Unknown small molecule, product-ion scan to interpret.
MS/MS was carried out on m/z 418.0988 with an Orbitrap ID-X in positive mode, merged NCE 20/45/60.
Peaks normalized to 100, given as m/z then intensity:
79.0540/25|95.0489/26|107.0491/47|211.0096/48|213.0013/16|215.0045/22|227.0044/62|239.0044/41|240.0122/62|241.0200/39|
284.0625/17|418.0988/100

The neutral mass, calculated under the [M+H]+ assumption, is 418.0988 - 1.0073 = 417.0915 Da.
Taking C20H20ClN3O3S from the 115 candidates at 5 ppm (+0.3 ppm error, RDBE 12).
Formulas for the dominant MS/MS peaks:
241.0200 C10H10ClN2OS+, loss of C10H11NO2
239.0044 C10H8ClN2OS+, loss of C10H13NO2
227.0044 C9H8ClN2OS+, loss of C11H13NO2
211.0096 C9H8ClN2S+, loss of C11H13NO3
107.0491 C7H7O+, loss of C13H14ClN3O2S
95.0489 C6H7O+, loss of C14H14ClN3O2S
79.0540 C6H7+, loss of C14H14ClN3O3S
All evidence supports C20H20ClN3O3S with the connectivity COc1ccc(Cl)c2sc(N3CCN(C(=O)COc4ccccc4)CC3)nc12.
